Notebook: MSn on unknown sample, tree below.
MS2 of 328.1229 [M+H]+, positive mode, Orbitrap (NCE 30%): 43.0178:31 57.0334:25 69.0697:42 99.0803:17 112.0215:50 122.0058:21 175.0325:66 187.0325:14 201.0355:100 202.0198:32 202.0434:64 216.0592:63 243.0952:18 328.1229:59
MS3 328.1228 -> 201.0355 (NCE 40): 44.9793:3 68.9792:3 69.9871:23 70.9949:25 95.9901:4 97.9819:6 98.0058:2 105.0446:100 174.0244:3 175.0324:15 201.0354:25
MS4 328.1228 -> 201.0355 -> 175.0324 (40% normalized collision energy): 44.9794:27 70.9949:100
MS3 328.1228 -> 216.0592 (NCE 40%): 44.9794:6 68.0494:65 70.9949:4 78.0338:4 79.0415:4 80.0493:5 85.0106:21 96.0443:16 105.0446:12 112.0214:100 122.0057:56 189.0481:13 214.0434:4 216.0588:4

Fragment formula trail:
C16H18N5OS+ -(C6H11N2O)-> C10H7N3S+ -(CN)-> C9H7N2S+
C16H18N5OS+ -(C5H8N2O)-> C11H10N3S+
Assigned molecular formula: C16H17N5OS. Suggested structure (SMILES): CCC1(Cn2cc(-c3csc(-c4ccccn4)n3)nn2)COC1.
